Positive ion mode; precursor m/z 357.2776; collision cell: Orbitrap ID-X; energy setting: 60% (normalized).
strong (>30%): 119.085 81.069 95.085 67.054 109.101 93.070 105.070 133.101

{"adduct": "[M+H-2H2O]+", "formula": "C24H40O4", "groups": "carboxylic acid; alcohol; steroid-type tetracycle", "smiles": "CC(CCC(=O)O)C1CCC2C3C(O)CC4CCCCC4(C)C3CC(O)C12C", "name": "Isodeoxycholic acid"}
